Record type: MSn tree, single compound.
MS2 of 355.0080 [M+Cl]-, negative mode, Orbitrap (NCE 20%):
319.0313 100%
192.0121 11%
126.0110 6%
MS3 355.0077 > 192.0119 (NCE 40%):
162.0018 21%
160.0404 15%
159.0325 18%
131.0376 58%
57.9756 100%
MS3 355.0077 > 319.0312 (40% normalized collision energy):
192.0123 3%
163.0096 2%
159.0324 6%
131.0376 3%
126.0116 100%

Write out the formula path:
C15H13Cl2N2O2S- -(C6H7Cl2N)-> C9H6NO2S-
C15H13Cl2N2O2S- -(ClH)-> C15H12ClN2O2S-
Q: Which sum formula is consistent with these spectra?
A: C15H13ClN2O2S
Q: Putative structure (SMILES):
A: O1COc2ccc(CNC(=S)Nc3ccc(Cl)cc3)cc21
